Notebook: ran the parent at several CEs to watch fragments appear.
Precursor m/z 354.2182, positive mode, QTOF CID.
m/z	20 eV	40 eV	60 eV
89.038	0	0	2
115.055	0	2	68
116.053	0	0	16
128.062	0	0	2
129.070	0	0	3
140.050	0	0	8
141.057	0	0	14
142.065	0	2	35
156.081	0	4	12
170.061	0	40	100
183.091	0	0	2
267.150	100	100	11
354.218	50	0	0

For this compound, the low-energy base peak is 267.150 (C17H19N2O+) and the high-energy base peak is 170.061 (C11H8NO+).
Selected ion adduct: [M+H]+
Assign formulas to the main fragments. 267.150 C17H19N2O+, 170.061 C11H8NO+, 156.081 C11H10N+, 142.065 C10H8N+, 141.057 C10H7N+, 115.055 C9H7+
Identify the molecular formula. C21H27N3O2
What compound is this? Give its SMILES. c1cc(C2(C#N)CC2)ccc1C(=O)N1CCCCC1CN1CCOCC1
So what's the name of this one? 1-(4-{2-[(morpholin-4-yl)methyl]piperidine-1-carbonyl}phenyl)cyclopropane-1-carbonitrile
